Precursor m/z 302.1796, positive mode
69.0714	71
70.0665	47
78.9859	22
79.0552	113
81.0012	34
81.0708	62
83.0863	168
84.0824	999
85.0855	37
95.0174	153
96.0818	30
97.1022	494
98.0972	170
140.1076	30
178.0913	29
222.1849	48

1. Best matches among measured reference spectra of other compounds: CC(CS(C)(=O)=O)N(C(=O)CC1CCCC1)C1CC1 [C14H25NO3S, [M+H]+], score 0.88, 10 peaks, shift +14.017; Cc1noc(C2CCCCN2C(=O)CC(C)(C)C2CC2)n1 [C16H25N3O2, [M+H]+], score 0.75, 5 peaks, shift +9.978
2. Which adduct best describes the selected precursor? [M+H]+
3. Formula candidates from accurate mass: C11H26F2N3O2P (-2.5 ppm), C12H26ClF2N3O (-3.1 ppm), C15H27NO3S (+3.8 ppm), C10H25F2N5OS (-8.2 ppm); 12 CHNOPSFCl formulas within 10 ppm
4. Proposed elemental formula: C15H27NO3S
5. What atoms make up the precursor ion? C15H28NO3S+
6. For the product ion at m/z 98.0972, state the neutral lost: C9H16O3S
7. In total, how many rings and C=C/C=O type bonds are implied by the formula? 3
8. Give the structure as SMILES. C(=O)(CC1CCCCC1)N(C(C)CS(C)(=O)=O)C1CC1
9. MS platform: Bruker timsTOF Pro 2
10. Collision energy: 60 eV
11. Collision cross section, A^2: 169.4
